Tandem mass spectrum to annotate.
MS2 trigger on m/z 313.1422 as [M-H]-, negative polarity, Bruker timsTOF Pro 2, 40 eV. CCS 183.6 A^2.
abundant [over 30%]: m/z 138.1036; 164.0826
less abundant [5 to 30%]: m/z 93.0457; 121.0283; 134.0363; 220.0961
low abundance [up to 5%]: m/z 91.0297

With [M-H]- as the ion type, we get M = 313.1422 + 1.0073 = 314.1495.
Formula: C15H18N6O2, +1.1 ppm, RDBE 10 (one of 38 candidates at 10 ppm).
Fragment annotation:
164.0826 C8H10N3O-, loss of C7H7N3O
138.1036 C7H12N3-, loss of C8H5N3O2
134.0363 C6H4N3O-, loss of C9H13N3O
93.0457 C5H5N2-, loss of C10H12N4O2
91.0297 C5H3N2-, loss of C10H14N4O2
Assign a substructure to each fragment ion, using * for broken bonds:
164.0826 *C(=O)Nc1cc(CCCC)n[nH]1
138.1036 *Nc1cc(CCCC)n[nH]1
134.0363 *n1nc2ccccn2c1=O
93.0457 *CCc1cc(*)[nH]n1
The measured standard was N-(3-butyl-1H-pyrazol-5-yl)-2-{3-oxo-2H,3H-[1,2,4]triazolo[4,3-a]pyridin-2-yl}acetamide (C15H18N6O2), SMILES CCCCc1cc(NC(=O)Cn2nc3ccccn3c2=O)[nH]n1.
